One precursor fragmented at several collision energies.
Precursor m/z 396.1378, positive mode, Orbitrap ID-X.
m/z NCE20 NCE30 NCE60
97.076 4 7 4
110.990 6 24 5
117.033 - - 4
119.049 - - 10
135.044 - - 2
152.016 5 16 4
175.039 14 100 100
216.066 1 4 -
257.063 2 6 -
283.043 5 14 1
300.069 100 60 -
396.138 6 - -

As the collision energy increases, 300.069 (C16H14NO3S+) gives way to 175.039 (C10H7O3+) as the dominant ion.
ADDUCT: [M+H]+
FORMULA: C21H21N3O3S
SMILES: COc1cccc2cc(C(=O)NCC(c3ccsc3)n3nc(C)cc3C)oc12
